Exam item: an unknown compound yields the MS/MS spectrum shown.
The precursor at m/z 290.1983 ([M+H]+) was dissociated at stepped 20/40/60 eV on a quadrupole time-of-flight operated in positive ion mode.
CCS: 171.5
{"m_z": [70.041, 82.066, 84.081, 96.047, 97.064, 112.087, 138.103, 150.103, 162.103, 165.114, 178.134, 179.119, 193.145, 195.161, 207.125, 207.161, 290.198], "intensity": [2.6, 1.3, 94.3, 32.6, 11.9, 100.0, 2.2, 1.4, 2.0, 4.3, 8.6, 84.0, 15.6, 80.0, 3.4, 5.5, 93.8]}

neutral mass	289.1903
precursor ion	C15H24N5O+
fragments	195.161 C10H19N4+, 193.145 C10H17N4+, 179.119 C10H15N2O+, 112.087 C5H10N3+, 84.081 C5H10N+
diagnostic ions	84.081 = tetrahydropyridinium (piperidine type)
formula	C15H23N5O
rdbe	7
groups	tertiary amine, piperidine
smiles	Cc1oncc1CN1CCCCC1c1n[nH]c(C(C)C)n1
